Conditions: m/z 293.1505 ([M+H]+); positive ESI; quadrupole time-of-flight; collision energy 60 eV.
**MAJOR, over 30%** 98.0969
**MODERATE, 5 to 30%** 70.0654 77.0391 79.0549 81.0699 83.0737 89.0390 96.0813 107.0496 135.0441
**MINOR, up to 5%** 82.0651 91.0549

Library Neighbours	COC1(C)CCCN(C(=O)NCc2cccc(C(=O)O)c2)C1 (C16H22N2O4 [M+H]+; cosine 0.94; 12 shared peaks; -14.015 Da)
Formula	C15H20N2O4
Fragments	135.0441 C8H7O2+; 98.0969 C6H12N+; 79.0549 C6H7+; 77.0391 C6H5+; 70.0654 C4H8N+
Smiles	CC1C(O)CCCN1C(=O)NCc1cccc(C(=O)O)c1
Name	rac-3-({[(2R,3R)-3-hydroxy-2-methylpiperidine-1-carbonyl]amino}methyl)benzoic acid
